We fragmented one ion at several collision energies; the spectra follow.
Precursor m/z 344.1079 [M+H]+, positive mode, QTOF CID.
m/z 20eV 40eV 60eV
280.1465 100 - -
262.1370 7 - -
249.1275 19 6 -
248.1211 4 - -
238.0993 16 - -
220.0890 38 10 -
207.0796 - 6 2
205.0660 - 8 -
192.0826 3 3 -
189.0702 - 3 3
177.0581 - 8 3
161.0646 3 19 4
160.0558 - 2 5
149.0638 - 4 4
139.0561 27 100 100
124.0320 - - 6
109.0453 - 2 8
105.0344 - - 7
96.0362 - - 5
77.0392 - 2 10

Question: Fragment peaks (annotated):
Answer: 139.0561 C8H8FO+
Question: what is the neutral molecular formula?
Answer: C14H18FN3O4S
Question: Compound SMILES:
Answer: CCCn1c(CO)nnc1S(=O)(=O)Cc1ccc(OC)c(F)c1
